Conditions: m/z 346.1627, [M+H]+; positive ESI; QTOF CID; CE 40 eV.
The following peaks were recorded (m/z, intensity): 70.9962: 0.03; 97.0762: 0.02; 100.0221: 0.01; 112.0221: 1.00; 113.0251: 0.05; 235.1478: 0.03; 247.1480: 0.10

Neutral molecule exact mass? 345.1545. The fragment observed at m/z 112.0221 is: C5H6NS+. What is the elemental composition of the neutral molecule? C15H27N3O2S2. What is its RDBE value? 4. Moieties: tertiary amine, sulfonamide, piperazine, thiazole. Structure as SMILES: Cc1ncc(CN2CCN(S(=O)(=O)CCC(C)(C)C)CC2)s1.
